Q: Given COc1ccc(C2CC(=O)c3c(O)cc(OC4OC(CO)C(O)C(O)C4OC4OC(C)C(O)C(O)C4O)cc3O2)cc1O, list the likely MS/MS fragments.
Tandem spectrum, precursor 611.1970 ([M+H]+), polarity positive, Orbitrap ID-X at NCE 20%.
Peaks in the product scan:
strong (>30%): 303.087 [C16H15O6+]
medium (5-30%): 85.028 [C4H5O2+] 129.054 [C6H9O3+] 71.049 [C4H7O+]
weak (<5%): 345.097 [C18H17O7+] 413.124 [C22H21O8+] 369.098 [C20H17O7+] 147.065 [C6H11O4+] 281.066 [C13H13O7+] 153.018 [C7H5O4+]
